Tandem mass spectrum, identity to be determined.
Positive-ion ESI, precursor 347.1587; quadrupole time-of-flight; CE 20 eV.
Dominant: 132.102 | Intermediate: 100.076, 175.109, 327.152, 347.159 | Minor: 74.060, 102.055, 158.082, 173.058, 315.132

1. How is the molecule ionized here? [M+H]+
2. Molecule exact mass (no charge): 346.1504
3. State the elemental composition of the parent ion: C16H22F3N2O3+
4. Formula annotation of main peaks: 327.152 C16H21F2N2O3+; 175.109 C7H15N2O3+; 132.102 C6H14NO2+
5. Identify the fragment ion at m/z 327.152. C16H21F2N2O3+
6. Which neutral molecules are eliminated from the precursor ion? FH (hydrogen fluoride) to 327.152
7. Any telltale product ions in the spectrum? 100.076 = methylene-morpholinium
8. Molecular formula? C16H21F3N2O3
9. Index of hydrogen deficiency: 6
10. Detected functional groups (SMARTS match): methoxy; urea; benzene ring; morpholine; trifluoromethyl
11. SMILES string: C(=O)(NC(C)c1ccccc1C(F)(F)F)N1CCOC(COC)C1
